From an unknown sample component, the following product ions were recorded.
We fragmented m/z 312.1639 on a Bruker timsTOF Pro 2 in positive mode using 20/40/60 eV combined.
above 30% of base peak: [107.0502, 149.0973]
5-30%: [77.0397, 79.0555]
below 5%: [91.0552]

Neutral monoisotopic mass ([M+H]+): 312.1639 - 1.0073 = 311.1566 Da
Candidate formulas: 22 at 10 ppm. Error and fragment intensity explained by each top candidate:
C16H23ClFN3 +0.5 ppm, 100%
C16H25NO3S +3.6 ppm, 100%
C13H21N5O4 -8.8 ppm, 100%
Fragment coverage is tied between C16H25NO3S and C13H21N5O4; the assignment is C16H25NO3S (+3.6 ppm, RDBE 5).
Product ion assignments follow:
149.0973 C10H13O+, loss of C6H13NO2S
107.0502 C7H7O+, loss of C9H19NO2S
79.0555 C6H7+, loss of C10H19NO3S
77.0397 C6H5+, loss of C10H21NO3S; phenyl
Fragment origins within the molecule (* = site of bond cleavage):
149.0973 *Cc1ccccc1OC(C)C
107.0502 *Cc1ccccc1O*
79.0555 *c1ccccc1*
77.0397 *c1ccccc1*
We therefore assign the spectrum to CCN(Cc1ccccc1OC(C)C)C1CCS(=O)(=O)C1, a compound of formula C16H25NO3S.
